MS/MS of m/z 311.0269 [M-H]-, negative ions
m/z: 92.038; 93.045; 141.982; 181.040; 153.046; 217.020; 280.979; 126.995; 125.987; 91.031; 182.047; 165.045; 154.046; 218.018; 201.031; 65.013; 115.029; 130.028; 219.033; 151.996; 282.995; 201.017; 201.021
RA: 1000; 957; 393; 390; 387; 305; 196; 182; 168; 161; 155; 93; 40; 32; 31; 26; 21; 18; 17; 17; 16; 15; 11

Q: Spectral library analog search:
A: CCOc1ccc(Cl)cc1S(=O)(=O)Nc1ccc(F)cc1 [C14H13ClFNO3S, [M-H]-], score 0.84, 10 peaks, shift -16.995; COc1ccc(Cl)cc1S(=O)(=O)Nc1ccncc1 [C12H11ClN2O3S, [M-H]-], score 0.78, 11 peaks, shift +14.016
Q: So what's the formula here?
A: C13H13ClN2O3S
Q: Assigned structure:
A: CCOc1ccc(Cl)cc1S(=O)(=O)Nc1ccncc1
Q: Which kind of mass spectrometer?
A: Bruker timsTOF Pro 2
Q: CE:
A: 60 eV
Q: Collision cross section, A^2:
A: 164.3
